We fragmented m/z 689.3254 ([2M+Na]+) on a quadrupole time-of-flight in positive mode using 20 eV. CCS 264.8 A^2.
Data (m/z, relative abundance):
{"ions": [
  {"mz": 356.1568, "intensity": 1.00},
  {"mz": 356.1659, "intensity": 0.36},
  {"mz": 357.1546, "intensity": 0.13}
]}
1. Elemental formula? C17H23N3O4
